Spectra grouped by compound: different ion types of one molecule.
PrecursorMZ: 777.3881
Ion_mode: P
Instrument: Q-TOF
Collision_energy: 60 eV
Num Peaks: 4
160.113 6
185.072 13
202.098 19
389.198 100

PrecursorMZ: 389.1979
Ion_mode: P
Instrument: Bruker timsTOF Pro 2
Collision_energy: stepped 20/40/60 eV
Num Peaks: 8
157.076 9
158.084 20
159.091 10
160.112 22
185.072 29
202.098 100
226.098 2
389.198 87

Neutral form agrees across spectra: 388.1904 from 777.3881 as [2M+H]+, 388.1906 from 389.1979 as [M+H]+.
Formula: C23H24N4O2
Fragments: from the [M+H]+ precursor, 202.098 C11H12N3O+; 185.072 C11H9N2O+; 160.112 C11H14N+; 159.091 C10H11N2+; 158.084 C10H10N2+
Smiles: Cc1ccc(N2CCCC(NC(=O)c3ccc4nc5n(c4c3)CCC5)C2=O)cc1
